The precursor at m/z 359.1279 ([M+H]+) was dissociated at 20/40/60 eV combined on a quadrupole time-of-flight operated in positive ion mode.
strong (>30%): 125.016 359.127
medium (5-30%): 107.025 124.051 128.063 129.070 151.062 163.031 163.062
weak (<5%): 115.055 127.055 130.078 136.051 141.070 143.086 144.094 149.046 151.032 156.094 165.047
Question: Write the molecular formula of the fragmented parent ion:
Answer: C18H20ClN4O2+
Question: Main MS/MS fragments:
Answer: 151.062 C6H7N4O+; 129.070 C10H9+; 125.016 C7H6Cl+
Question: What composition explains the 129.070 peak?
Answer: C10H9+
Question: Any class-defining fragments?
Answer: 125.016 = chlorobenzyl
Question: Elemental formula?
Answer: C18H19ClN4O2
Question: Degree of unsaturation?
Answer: 11
Question: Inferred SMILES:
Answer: Cc1noc2ncnc(NCC3(c4cccc(Cl)c4)CCOCC3)c12
Question: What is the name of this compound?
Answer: N-{[4-(3-chlorophenyl)oxan-4-yl]methyl}-3-methyl-[1,2]oxazolo[5,4-d]pyrimidin-4-amine
